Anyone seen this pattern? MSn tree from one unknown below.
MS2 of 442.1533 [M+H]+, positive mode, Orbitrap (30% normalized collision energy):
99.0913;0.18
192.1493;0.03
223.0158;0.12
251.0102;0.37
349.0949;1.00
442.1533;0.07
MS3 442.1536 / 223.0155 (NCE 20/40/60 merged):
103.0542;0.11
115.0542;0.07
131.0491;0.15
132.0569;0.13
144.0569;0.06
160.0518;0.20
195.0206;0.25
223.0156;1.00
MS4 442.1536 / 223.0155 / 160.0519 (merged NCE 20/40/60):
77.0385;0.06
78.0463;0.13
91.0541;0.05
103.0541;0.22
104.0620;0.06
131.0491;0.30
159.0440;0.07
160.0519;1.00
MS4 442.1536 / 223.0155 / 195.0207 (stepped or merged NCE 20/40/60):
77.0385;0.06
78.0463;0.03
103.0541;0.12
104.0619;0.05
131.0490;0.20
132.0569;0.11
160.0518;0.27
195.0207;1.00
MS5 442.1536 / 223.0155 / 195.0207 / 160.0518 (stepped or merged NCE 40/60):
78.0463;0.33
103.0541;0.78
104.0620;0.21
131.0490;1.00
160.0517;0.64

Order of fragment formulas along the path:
C23H25ClN3O4+, minus C12H17N3O gives C11H8ClO3+, minus CClO gives C10H8O2+
C23H25ClN3O4+, minus C12H17N3O gives C11H8ClO3+, minus CO gives C10H8ClO2+, minus Cl gives C10H8O2+
formula	C23H24ClN3O4
smiles	c1c(Cl)c(O)cc2oc(=O)c(CC(=O)N3CCN(CCc4ccccn4)CC3)c(C)c12
